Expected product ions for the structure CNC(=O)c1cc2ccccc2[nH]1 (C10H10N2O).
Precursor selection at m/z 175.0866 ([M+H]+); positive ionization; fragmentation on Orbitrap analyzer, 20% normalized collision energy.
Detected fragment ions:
118.0647 / 100
144.0439 / 19
58.0284 / 16
175.0862 / 5
